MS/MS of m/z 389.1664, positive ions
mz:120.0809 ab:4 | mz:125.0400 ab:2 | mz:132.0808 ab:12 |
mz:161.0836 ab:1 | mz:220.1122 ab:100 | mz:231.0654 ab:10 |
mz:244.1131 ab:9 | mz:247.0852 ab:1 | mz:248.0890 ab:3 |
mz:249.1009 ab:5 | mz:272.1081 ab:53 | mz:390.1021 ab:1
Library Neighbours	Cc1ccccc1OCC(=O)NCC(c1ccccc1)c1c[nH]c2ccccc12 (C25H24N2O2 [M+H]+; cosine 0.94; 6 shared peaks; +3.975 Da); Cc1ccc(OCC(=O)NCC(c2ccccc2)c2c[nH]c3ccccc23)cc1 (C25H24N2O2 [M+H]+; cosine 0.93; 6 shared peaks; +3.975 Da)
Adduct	[M+H]+
Formula	C24H21FN2O2
Rdbe	15
Groups	amide, benzene ring, indole, aryl fluoride
Smiles	O=C(COc1ccc(F)cc1)NCC(c1ccccc1)c1c[nH]c2ccccc12
Instrument	Orbitrap ID-X
Collision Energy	NCE 20%
